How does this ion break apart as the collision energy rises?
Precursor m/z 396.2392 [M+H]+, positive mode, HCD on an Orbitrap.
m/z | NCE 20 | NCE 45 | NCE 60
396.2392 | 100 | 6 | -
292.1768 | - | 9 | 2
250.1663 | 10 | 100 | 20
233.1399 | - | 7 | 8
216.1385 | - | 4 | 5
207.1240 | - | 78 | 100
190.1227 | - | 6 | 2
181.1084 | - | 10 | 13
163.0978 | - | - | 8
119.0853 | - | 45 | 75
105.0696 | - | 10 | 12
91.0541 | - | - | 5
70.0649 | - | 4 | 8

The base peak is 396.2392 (C22H30N5O2+) when the collision energy is low and 207.1240 (C10H15N4O+) when it is high.
Which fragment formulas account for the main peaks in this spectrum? 250.1663 C12H20N5O+, 207.1240 C10H15N4O+, 181.1084 C8H13N4O+, 119.0853 C9H11+, 105.0696 C8H9+. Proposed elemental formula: C22H29N5O2. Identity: 2-(3-ethylphenyl)-1-{4-[6-(morpholin-4-yl)pyrimidin-4-yl]piperazin-1-yl}ethan-1-one. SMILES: CCc1cccc(CC(=O)N2CCN(c3cc(N4CCOCC4)ncn3)CC2)c1.
